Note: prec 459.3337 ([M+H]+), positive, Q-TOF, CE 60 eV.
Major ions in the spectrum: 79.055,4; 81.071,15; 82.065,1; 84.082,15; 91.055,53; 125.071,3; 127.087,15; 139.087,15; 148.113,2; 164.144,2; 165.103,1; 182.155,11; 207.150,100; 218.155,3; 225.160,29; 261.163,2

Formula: C26H42N4O3
Groups: alcohol, tertiary amine, urea, benzene ring, piperidine, morpholine
Smiles: c1(CN2CCOC(C(CC)NC(=O)NC3CCN(C4CCCCC4O)CC3)C2)ccccc1
